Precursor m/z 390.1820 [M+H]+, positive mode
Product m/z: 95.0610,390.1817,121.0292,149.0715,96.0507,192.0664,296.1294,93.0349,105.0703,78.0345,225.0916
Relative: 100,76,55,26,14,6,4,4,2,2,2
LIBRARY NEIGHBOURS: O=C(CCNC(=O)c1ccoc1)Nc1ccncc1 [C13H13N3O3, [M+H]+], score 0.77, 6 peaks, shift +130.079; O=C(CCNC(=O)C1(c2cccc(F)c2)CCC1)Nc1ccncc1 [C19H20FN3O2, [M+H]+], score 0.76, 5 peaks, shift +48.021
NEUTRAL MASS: 389.1739
CANDIDATE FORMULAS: C23H23N3O3 (+2.0 ppm), C17H24N7O2P (+4.7 ppm), C17H34Cl2FNOS (+6.4 ppm), C17H28FN3O4S (-9.6 ppm); 92 CHNOPSFCl formulas within 10 ppm
FORMULA: C23H23N3O3
FRAGMENTS: 296.1294 C18H18NO3+; 192.0664 C10H10NO3+; 149.0715 C8H9N2O+; 121.0292 C7H5O2+; 95.0610 C5H7N2+
SMILES: CC(Oc1ccc(C(=O)NCCC(=O)Nc2ccncc2)cc1)c1ccccc1
INSTRUMENT: Bruker timsTOF Pro 2
COLLISION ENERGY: stepped 20/40/60 eV
CCS: 201.5
